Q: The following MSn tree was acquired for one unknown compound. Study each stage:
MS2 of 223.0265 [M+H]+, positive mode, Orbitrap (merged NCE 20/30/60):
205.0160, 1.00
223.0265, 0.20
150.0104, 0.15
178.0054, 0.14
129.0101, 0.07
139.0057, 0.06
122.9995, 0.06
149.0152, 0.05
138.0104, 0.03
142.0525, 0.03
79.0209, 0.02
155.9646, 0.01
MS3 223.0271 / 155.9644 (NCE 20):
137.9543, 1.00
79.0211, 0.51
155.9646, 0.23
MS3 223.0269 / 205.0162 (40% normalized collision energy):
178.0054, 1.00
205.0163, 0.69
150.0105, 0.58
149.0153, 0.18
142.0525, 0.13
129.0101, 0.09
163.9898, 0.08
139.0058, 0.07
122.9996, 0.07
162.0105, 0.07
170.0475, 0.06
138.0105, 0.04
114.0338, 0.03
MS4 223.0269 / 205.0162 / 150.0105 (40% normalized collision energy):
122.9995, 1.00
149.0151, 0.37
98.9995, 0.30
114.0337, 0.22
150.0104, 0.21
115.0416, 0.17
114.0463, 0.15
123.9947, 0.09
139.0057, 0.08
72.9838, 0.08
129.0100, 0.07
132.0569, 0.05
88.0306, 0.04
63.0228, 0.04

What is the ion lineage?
C10H8ClN2O2+, minus H2O gives C10H6ClN2O+, minus C2HNO gives C8H5ClN+
FORMULA: C10H7ClN2O2
SMILES: O=C(O)c1cn[nH]c1-c1cccc(Cl)c1
